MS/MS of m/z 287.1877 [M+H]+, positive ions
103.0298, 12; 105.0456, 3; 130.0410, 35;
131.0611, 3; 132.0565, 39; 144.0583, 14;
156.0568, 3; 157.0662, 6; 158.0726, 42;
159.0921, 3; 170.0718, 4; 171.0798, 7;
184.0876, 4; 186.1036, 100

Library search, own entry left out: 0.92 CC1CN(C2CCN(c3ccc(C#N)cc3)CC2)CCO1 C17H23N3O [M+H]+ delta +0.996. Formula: C16H22N4O. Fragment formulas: 186.1036 C11H12N3+; 158.0726 C9H8N3+; 132.0565 C7H6N3+. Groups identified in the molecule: tertiary amine; nitrile; pyridine; piperidine; morpholine. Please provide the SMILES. c1cc(C#N)ncc1N1CCC(N2CCOC(C)C2)CC1. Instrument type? Bruker timsTOF Pro 2. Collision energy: 40 eV. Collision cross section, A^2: 176.4.
